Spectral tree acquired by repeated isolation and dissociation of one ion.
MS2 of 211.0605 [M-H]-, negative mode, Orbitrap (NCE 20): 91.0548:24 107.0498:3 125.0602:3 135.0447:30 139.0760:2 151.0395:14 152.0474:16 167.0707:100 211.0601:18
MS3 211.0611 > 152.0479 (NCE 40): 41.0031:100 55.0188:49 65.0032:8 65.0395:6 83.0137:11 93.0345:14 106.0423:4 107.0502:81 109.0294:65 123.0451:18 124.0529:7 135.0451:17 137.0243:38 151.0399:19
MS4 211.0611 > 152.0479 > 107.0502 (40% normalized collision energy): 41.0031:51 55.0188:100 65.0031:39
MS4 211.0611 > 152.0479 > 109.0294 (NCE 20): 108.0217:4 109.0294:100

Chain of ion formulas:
C10H11O5- -(C2H3O2)-> C8H8O3- -(CHO2)-> C7H7O-
C10H11O5- -(C2H3O2)-> C8H8O3- -(C2H3O)-> C6H5O2-
Q: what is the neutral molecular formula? C10H12O5. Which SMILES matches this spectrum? COc1cc(C(C)CC(=O)O)oc(=O)c1.
